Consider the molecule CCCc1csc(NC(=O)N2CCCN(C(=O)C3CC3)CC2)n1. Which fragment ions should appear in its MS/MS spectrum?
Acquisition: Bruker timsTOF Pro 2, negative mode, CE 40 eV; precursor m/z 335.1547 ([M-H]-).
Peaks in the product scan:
SMALL PEAKS (0-5%): 110.0615 [C6H8NO-]	235.1174	235.1204	335.1509 | MID-SIZE PEAKS (5-30%): 141.0490 [C6H9N2S-]	167.1196 [C9H15N2O-] | BIG PEAKS (30-100%): 70.0666 [C4H8N-]	84.0459 [C4H6NO-]
